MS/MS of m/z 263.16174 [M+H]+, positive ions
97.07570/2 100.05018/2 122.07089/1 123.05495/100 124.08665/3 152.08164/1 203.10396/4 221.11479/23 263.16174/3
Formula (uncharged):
C12H18N6O
Assigned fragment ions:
221.11479 C9H13N6O+, 203.10396 C9H11N6+, 123.05495 C6H7N2O+
2D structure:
Cc1cc(C(=O)NCc2nncn2C(C)C)n(C)n1
Exam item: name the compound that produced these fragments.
1,3-dimethyl-N-{[4-(propan-2-yl)-4H-1,2,4-triazol-3-yl]methyl}-1H-pyrazole-5-carboxamide
Which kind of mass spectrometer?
Orbitrap ID-X
Which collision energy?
NCE 30%
